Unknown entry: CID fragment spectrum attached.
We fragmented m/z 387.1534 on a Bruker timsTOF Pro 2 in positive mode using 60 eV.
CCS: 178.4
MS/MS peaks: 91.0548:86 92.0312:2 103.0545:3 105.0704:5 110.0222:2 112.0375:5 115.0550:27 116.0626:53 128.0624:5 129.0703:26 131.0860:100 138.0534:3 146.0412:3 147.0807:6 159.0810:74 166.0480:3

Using [M+H]+, the arithmetic 387.1534 - 1.0073 gives 386.1461 Da for M.
Elemental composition C18H21F3N2O4 (+2.0 ppm, RDBE 8), picked from 115 formulas within 10 ppm.
Fragment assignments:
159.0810 C11H11O+, loss of C7H11F3N2O3
147.0807 C10H11O+, loss of C8H11F3N2O3
131.0860 C10H11+, loss of C8H11F3N2O4
129.0703 C10H9+, loss of C8H13F3N2O4
91.0548 C7H7+, loss of C11H15F3N2O4; benzyl/tropylium
Interpreted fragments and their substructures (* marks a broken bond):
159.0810 *CC(Cc1cccc(C)c1)C(*)=O
147.0807 *C(=O)C(*)Cc1cccc(C)c1
131.0860 *CC(*)Cc1cccc(C)c1
129.0703 *CC(*)Cc1cccc(C)c1
The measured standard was 2-[(3-methylphenyl)methyl]-3-{[5-oxo-1-(2,2,2-trifluoroethyl)pyrrolidin-3-yl]formamido}propanoic acid (C18H21F3N2O4), SMILES Cc1cccc(CC(CNC(=O)C2CC(=O)N(CC(F)(F)F)C2)C(=O)O)c1.
